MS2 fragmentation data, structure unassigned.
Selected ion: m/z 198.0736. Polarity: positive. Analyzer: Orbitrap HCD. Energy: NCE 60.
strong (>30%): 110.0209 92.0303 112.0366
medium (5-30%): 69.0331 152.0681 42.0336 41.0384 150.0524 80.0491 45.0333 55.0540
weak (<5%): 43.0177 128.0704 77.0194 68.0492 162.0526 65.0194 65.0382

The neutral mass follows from [M+H]+ as 198.0736 - 1.0073 = 197.0663 Da.
Candidate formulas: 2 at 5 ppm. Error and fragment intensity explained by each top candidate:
C7H10F3NO2 -0.2 ppm, 96%
C5H15N3OS2 +3.4 ppm, 14%
m/z 110.0209 -> C3H3F3N+ (from C7H10F3NO2); no match within C5H15N3OS2.
Of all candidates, C7H10F3NO2 explains the product ions best (-0.2 ppm, RDBE 2).
Given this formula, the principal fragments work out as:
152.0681 C6H9F3N+, loss of formic acid (or H2O + CO) (CH2O2)
112.0366 C3H5F3N+, loss of C4H6O2
110.0209 C3H3F3N+, loss of C4H8O2
92.0303 C3H4F2N+, loss of C4H7FO2
69.0331 C4H5O+, loss of C3H6F3NO
Structural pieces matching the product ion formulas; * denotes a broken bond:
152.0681 *C1CCN(CC(F)(F)F)C1
Match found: C7H10F3NO2 / O=C(O)C1CCN(CC(F)(F)F)C1
